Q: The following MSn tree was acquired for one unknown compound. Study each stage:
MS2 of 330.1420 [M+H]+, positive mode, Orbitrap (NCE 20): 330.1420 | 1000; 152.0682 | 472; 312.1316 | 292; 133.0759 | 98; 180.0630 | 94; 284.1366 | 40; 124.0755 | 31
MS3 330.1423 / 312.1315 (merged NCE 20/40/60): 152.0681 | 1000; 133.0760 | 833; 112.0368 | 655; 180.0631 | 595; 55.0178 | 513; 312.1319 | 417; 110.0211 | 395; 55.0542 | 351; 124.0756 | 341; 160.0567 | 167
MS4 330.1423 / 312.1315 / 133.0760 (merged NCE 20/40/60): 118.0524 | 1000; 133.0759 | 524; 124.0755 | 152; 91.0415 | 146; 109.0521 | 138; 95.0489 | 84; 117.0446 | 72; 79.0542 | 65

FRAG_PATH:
C15H19F3N3O2+, minus H2O gives C15H17F3N3O+, minus C7H8F3NO gives C8H9N2+
{"formula": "C15H18F3N3O2", "smiles": "CCc1ccnc(C(=O)NC2CCCN(CC(F)(F)F)C2=O)c1"}
